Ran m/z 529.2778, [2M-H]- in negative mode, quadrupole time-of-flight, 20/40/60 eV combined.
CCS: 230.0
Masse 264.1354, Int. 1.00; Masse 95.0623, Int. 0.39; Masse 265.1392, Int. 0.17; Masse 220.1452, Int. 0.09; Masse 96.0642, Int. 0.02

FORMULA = C13H19N3O3
PRECURSOR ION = C26H37N6O6-
FRAGMENTS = 264.1354 C13H18N3O3-, 220.1452 C12H18N3O-, 95.0623 C5H7N2-
SMILES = Cc1cc(C)n(CCCNC(=O)C2CC2C(=O)O)n1
